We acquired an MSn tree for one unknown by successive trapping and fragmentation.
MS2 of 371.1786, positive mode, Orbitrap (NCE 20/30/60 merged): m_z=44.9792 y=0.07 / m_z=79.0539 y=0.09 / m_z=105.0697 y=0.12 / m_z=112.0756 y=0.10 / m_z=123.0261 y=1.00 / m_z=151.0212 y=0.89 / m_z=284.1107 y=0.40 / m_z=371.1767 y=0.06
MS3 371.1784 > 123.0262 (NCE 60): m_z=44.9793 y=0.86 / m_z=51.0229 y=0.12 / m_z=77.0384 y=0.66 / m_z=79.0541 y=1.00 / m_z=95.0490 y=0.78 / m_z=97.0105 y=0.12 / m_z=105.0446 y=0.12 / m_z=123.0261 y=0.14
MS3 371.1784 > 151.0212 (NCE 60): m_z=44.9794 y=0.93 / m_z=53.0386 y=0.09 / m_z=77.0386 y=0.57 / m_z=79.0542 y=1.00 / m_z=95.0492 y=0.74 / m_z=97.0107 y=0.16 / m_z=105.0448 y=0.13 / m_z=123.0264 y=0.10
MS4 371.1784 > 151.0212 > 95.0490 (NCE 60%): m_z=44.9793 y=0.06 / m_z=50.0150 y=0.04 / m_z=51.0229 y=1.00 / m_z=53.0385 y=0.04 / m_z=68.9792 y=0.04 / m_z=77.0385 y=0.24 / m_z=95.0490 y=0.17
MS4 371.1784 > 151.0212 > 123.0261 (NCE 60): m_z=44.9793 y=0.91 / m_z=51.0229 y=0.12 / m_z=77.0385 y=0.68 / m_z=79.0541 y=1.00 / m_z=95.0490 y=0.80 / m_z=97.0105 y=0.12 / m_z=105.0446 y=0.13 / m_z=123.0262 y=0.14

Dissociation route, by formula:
C21H27N2O2S+ -(C14H20N2O2)-> C7H7S+
C21H27N2O2S+ -(C13H20N2O)-> C8H7OS+ -(C2S)-> C6H7O+
C21H27N2O2S+ -(C13H20N2O)-> C8H7OS+ -(CO)-> C7H7S+
Adduct	[M+H]+
Formula	C21H26N2O2S
Smiles	Cc1cccc(C(CNC(=O)c2sccc2C2CC2)N2CCOCC2)c1
